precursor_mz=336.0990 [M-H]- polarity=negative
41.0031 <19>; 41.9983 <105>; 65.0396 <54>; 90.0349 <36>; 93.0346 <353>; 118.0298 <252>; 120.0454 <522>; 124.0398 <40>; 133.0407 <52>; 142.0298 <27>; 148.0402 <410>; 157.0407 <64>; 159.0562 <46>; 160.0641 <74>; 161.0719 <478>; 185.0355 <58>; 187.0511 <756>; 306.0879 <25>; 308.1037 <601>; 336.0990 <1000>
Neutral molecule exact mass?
337.1063
Provide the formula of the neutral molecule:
C18H15N3O4
Major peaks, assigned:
308.1037 C17H14N3O3-, 187.0511 C10H7N2O2-, 120.0454 C7H6NO-
Loss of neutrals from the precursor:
CO (carbon monoxide) to 308.1037
Diagnostic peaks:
41.9983 = cyanate
Best-matching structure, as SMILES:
O=C1CCc2cc(NC(=O)c3ccc4c(c3)OCC(=O)N4)ccc2N1
MS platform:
Orbitrap ID-X, MSn scans merged into one pseudo-MS2
CE:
NCE 20/40/45/60 merged
